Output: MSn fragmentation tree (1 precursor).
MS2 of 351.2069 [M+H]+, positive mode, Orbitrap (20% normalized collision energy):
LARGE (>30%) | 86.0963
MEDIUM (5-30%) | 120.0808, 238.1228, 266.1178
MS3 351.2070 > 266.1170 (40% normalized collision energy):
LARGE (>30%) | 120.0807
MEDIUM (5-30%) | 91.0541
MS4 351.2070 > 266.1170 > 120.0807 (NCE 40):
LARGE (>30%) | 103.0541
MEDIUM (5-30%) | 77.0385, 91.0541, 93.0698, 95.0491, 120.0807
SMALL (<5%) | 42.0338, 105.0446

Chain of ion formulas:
C22H27N2O2+ -(C5H11N)-> C17H16NO2+ -(C9H6O2)-> C8H10N+
{"formula": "C22H26N2O2", "smiles": "O=C(Cc1ccccc1)NC(Cc1ccccc1)C(=O)N1CCCCC1"}
